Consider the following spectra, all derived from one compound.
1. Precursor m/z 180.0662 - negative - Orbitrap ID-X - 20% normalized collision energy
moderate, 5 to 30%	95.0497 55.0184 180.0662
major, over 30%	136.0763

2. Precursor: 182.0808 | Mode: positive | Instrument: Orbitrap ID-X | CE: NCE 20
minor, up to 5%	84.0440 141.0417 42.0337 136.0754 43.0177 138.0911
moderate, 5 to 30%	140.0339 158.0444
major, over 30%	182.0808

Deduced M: 181.0735 from 180.0662 as [M-H]-; 181.0735 from 182.0808 as [M+H]+.
Question: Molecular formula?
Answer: C9H11NO3
Question: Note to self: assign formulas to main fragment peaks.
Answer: from the [M+H]+ precursor, 141.0417 C6H7NO3+; 140.0339 C6H6NO3+; 84.0440 C4H6NO+
Question: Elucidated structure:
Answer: Cc1nc(CC2CC2)oc1C(=O)O
